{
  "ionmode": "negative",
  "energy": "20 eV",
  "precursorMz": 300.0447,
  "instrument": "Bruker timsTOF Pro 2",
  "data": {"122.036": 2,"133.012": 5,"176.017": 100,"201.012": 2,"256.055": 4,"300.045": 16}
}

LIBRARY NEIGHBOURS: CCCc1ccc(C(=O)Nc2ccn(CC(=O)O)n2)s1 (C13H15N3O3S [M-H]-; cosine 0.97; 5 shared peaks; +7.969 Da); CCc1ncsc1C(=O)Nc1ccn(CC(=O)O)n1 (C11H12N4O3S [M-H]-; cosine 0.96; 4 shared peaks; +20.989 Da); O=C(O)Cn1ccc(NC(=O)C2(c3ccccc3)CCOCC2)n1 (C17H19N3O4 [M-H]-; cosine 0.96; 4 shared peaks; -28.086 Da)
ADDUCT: [M-H]-
CANDIDATE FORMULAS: C14H11N3O3S (-0.5 ppm), C8H10F3N3O6 (-0.6 ppm), C12H13FNO5P (+1.5 ppm), C9H14F2NO6P (-2.3 ppm), C15H4FN7 (+2.5 ppm); 54 CHNOPSFCl formulas within 10 ppm
FORMULA: C14H11N3O3S
FRAGMENTS: 256.055 C13H10N3OS-, 176.017 C9H6NOS-, 133.012 C8H5S-
SMILES: O=C(O)Cn1ccc(NC(=O)c2cc3ccccc3s2)n1
